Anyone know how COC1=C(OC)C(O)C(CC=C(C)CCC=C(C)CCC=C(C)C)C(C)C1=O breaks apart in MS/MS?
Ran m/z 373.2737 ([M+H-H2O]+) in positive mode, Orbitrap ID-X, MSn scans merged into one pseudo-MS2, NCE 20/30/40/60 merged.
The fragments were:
big peaks [over 30%]: 137.0598 [C8H9O2+],169.0859 [C9H13O3+],181.0860 [C10H13O3+],373.2747 [C24H37O3+],91.0542 [C7H7+],109.0649 [C7H9O+],81.0699 [C6H9+],69.0698 [C5H9+] | mid-size peaks [5 to 30%]: 95.0854 [C7H11+],109.1009 [C8H13+],67.0543 [C5H7+],55.0542 [C4H7+],66.0463 [C5H6+],79.0542 [C6H7+],94.0412 [C6H6O+]
